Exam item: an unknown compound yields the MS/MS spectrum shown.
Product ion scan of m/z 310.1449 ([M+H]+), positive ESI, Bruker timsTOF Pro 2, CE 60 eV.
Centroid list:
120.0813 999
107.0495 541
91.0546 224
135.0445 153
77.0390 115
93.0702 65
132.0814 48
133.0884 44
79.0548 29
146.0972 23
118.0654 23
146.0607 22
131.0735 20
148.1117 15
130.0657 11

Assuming [M+H]+, what neutral mass results? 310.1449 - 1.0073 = 309.1376 Da.
Within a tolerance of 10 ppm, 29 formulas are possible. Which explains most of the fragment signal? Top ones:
C16H20FNO4 0.0 ppm, 97%
C19H19NO3 +3.7 ppm, 97%
C13H20N5O2P +7.0 ppm, 97%
Coverage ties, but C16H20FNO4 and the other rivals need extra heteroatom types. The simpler C19H19NO3 is right (+3.7 ppm; RDBE 11).
Identify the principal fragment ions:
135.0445 C8H7O2+, loss of C11H13NO
133.0884 C9H11N+, loss of C10H9O3
132.0814 C9H10N+, loss of C10H10O3
120.0813 C8H10N+, loss of C11H10O3
107.0495 C7H7O+, loss of C12H13NO2
93.0702 C7H9+, loss of C12H11NO3
91.0546 C7H7+, loss of C12H13NO3; benzyl/tropylium
77.0390 C6H5+, loss of C13H15NO3; phenyl
Explained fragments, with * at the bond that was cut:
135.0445 *Cc1ccc(C(=O)O)cc1
133.0884 *c1ccc2c(c1)N(*)CCC2
132.0814 *c1ccc2c(c1)N(*)CCC2
107.0495 *C(=O)c1ccc(*)cc1
Structure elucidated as Cc1ccc2c(c1)N(C(=O)Cc1ccc(C(=O)O)cc1)CCC2; its formula is C19H19NO3.
